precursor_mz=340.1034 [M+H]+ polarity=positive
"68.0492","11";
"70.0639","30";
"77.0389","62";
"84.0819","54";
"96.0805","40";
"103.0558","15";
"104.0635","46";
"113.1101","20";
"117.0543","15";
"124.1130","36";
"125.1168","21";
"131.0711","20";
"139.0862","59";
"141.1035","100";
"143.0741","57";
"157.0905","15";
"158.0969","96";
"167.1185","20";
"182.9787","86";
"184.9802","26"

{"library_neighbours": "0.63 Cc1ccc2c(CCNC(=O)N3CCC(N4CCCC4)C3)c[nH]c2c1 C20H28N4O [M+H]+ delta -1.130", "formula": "C15H22BrN3O", "groups": "tertiary amine, urea, benzene ring, piperidine, aryl bromide", "smiles": "N(Cc1cccc(C)c1Br)C(=O)NC1CCN(C)CC1", "instrument": "Bruker timsTOF Pro 2", "collision_energy": "60 eV", "ccs": "176.9"}
